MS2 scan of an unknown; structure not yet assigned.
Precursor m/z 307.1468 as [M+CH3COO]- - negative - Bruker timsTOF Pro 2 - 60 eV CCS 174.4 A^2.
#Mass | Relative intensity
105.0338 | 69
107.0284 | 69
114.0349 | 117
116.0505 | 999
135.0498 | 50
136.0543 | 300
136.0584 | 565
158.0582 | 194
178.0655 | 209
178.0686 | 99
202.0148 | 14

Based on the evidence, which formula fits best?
C14H17FN2O
Putative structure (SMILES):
O=C(C1CCCN1)N1CCc2cc(F)ccc2C1
